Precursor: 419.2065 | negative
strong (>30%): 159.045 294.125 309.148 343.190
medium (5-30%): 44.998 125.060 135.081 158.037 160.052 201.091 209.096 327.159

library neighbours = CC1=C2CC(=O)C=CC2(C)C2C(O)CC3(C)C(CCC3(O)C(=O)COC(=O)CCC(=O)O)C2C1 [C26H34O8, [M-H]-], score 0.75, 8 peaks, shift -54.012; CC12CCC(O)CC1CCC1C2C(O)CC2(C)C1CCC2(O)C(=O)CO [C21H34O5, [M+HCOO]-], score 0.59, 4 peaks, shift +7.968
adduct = [M+HCOO]-
candidate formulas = C15H33ClF2N4S (+0.1 ppm), C13H29F3N6OS (+2.0 ppm), C22H30O5 (-2.7 ppm); 26 CHNOPSFCl formulas within 5 ppm
formula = C22H30O5
fragments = 343.190 C21H27O4-; 309.148 C20H21O3-; 294.125 C19H18O3-; 209.096 C15H13O-; 160.052 C10H8O2-; 159.045 C10H7O2-; 135.081 C9H11O-; 125.060 C7H9O2-
class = Steroids and steroid derivatives / Hydroxysteroids
name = methylprednisolone
smiles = CC1CC2C(C(O)CC3(C)C2CCC3(O)C(=O)CO)C2(C)C=CC(=O)C=C12
instrument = Orbitrap ID-X, MSn scans merged into one pseudo-MS2
collision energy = NCE 20/30/40/60 merged
